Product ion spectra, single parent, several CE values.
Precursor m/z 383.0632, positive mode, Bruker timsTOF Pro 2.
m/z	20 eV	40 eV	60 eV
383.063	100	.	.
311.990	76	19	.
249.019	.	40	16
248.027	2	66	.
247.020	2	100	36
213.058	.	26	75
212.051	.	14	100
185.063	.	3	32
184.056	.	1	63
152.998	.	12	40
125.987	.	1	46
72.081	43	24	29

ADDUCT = [M+H]+
FRAGMENTS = 311.990 C13H8ClFNO3S+; 72.081 C4H10N+
FORMULA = C17H16ClFN2O3S
SMILES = O=C(c1ccc(Cl)cc1NS(=O)(=O)c1ccccc1F)N1CCCC1
NAME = N-[5-chloro-2-(pyrrolidine-1-carbonyl)phenyl]-2-fluorobenzene-1-sulfonamide
